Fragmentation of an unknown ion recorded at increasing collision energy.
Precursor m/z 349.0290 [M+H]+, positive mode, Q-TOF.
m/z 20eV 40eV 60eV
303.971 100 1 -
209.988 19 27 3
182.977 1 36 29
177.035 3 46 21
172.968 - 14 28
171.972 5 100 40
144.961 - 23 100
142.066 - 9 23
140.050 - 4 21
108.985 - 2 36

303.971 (C10H8Cl2N3O2S+) rules the low-energy spectrum, and 144.961 (C6H3Cl2+) rules the high-energy one.
FRAGMENTS: 303.971 C10H8Cl2N3O2S+, 144.961 C6H3Cl2+, 108.985 C6H2Cl+
FORMULA: C12H14Cl2N4O2S
SMILES: C(CS(=O)(=O)N(C)C)c1cn(-c2cccc(Cl)c2Cl)nn1
